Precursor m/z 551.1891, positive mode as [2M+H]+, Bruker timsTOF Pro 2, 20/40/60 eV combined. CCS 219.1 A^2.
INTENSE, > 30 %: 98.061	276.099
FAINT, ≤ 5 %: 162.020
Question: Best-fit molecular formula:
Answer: C13H13N3O4
Question: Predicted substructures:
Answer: amide; lactam; furan
Question: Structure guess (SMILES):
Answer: CN1CC(NC(=O)c2cc(-c3ccco3)on2)CC1=O
